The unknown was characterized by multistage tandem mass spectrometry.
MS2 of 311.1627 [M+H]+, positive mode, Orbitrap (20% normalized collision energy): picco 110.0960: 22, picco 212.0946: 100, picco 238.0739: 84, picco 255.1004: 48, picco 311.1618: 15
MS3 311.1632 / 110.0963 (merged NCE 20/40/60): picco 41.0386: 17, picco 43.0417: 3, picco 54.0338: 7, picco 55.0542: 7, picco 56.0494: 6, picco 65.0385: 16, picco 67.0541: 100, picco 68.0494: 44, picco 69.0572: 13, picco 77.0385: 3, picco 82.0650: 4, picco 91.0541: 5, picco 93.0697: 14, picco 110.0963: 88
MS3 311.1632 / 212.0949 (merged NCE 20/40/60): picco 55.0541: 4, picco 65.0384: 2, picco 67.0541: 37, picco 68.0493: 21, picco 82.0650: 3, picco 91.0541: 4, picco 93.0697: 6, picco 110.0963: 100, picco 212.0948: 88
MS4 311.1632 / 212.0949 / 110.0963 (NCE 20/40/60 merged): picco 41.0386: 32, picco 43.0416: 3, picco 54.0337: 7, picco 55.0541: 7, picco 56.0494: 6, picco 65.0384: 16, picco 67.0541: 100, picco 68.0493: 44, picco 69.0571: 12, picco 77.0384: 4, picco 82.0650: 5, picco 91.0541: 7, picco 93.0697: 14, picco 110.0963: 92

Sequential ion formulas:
C15H24ClN4O+, minus C8H12ClN3O gives C7H12N+
C15H24ClN4O+, minus C5H9NO gives C10H15ClN3+, minus C3H3ClN2 gives C7H12N+
{"formula": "C15H23ClN4O", "smiles": "CC(C)(C)NC(=O)N1C2CCC1CC(n1cc(Cl)cn1)C2"}
